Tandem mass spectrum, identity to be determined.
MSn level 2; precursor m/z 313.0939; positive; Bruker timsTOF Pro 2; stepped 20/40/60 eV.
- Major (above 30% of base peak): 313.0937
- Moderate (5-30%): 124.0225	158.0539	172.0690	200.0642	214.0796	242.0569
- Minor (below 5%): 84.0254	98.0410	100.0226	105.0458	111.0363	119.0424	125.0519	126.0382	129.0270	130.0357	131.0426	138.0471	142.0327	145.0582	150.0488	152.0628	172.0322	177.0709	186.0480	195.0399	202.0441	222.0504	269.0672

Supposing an [M+H]+ ion, M works out to 313.0939 - 1.0073 = 312.0866 Da.
56 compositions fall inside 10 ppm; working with C13H14F2N4OS (+3.2 ppm; RDBE 8).
Fragments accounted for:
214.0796 C9H10F2N3O+, loss of C4H5NS
172.0690 C7H8F2N3+, loss of C6H7NOS
158.0539 C6H6F2N3+, loss of C7H9NOS
Portions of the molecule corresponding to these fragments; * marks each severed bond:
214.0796 *C1CN(c2cc(C(F)F)ncn2)CCO1
Solution: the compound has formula C13H14F2N4OS and SMILES Cc1csc(C2CN(c3cc(C(F)F)ncn3)CCO2)n1.
